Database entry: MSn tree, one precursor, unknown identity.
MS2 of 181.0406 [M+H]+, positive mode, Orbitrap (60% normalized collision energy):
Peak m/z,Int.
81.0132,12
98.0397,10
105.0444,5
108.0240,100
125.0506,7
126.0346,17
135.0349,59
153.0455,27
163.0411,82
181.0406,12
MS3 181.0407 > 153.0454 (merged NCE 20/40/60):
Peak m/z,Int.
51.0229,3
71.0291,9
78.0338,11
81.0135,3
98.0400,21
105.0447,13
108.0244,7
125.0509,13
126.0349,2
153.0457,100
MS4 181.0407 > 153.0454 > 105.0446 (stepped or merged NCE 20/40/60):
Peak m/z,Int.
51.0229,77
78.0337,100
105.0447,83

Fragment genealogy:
C8H6FN2O2+ -(CO)-> C7H6FN2O+ -(CHFO)-> C6H5N2+
Write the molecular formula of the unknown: C8H5FN2O2
Best-matching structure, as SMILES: [nH]1cnc2c(C(=O)O)cc(F)cc12
